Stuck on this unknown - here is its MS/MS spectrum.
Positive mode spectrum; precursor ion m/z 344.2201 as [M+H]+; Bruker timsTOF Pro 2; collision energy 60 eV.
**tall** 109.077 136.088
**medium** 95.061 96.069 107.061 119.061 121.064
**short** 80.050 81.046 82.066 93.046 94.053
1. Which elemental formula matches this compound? C17H25N7O
2. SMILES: Cc1c(C2CN(Cc3cnc(N(C)C)nc3)CC2C(N)=O)cnn1C
